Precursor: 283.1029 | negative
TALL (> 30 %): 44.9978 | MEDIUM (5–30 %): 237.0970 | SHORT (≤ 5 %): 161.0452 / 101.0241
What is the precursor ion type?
[M+HCOO]-
Formula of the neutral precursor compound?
C9H18O7
Main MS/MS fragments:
237.0970 C9H17O7-; 161.0452 C6H9O5-; 44.9978 CHO2-
Compound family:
Organic oxygen compounds / Organooxygen compounds
Which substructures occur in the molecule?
alcohol, glycoside
Propose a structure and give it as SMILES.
OC1C(O)C(CO)OC(OCC(C)O)C1O
What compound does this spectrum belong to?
2-Hydroxypropyl beta-D-glucopyranoside
Instrument:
Orbitrap ID-X
CE:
20% (normalized)
